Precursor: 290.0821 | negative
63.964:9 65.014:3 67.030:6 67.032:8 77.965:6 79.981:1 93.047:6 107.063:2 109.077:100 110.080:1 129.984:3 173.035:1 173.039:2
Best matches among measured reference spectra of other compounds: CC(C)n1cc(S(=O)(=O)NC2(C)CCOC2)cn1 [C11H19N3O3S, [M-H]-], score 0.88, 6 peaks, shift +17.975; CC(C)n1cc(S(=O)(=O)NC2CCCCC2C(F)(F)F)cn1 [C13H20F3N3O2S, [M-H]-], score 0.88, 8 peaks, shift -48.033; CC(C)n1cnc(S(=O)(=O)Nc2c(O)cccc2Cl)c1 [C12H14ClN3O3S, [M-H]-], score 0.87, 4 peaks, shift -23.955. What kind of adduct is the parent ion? [M-H]-. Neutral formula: C10H17N3O5S. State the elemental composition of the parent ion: C10H16N3O5S-. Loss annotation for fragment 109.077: C4H7NO5S. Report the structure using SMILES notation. COCC(NS(=O)(=O)c1cnn(C(C)C)c1)C(=O)O. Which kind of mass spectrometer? Bruker timsTOF Pro 2. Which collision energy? 60 eV. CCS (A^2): 161.8.
